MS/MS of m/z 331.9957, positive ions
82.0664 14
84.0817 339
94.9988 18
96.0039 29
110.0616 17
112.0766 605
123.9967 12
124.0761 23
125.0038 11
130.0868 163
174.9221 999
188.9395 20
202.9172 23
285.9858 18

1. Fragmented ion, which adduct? [M+H]+
2. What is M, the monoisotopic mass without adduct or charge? 330.9878
3. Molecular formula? C12H14BrNO3S
4. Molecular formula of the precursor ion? C12H15BrNO3S+
5. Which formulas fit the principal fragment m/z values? 174.9221 C5H4BrS+; 130.0868 C6H12NO2+; 112.0766 C6H10NO+; 84.0817 C5H10N+
6. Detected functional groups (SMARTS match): carboxylic acid, amide, piperidine, thiophene, aryl bromide
7. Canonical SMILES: O=C(O)C1CCCN(C(=O)Cc2ccc(Br)s2)C1
8. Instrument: Bruker timsTOF Pro 2
9. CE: 40 eV
10. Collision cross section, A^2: 163.3
